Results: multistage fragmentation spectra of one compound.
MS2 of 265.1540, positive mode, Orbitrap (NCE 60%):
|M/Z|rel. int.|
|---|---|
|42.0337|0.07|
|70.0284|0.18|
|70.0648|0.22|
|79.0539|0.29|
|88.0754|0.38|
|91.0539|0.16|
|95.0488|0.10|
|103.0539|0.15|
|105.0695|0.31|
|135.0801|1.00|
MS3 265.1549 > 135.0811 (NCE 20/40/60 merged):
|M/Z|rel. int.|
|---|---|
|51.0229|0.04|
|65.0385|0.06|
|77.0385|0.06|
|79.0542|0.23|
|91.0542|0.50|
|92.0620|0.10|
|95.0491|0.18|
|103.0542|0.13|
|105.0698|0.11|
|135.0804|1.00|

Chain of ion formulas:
C14H21N2O3+ -(C5H10N2O2)-> C9H11O+
adduct	[M+H]+
formula	C14H20N2O3
smiles	O1CCN(C(=O)NCc2cc(C)cc(OC)c2)CC1
